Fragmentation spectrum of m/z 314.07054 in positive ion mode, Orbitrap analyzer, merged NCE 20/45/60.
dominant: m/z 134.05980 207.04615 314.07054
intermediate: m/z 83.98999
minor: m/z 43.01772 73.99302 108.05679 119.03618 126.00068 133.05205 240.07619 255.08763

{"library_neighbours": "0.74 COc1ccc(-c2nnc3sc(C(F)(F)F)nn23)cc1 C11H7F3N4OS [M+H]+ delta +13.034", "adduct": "[M+H]+", "candidate_formulas": "C14H11N5O2S (-0.3 ppm), C12H13FN3O4P (+1.6 ppm), C11H12FN5O3S (-3.9 ppm), C11H18ClFNO4P (-4.3 ppm), C7H14ClFN7O2P (+4.3 ppm); 33 CHNOPSFCl formulas within 5 ppm", "formula": "C14H11N5O2S", "rdbe": "12", "smiles": "COc1ccc(-c2nnc3sc(-c4cnoc4C)nn23)cc1"}
